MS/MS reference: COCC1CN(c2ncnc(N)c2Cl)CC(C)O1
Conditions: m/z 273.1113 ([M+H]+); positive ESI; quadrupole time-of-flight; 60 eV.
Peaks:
78.0341; 6%
85.9797; 12%
100.9907; 97%
103.0063; 8%
105.0452; 25%
112.9907; 26%
117.0094; 7%
127.0065; 6%
129.0094; 12%
130.0170; 18%
135.0672; 8%
139.0067; 7%
141.0227; 24%
143.0253; 11%
147.0673; 10%
149.0826; 5%
156.0329; 5%
157.0283; 100%
171.0434; 5%
183.0442; 7%
CCS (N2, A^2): 162.3
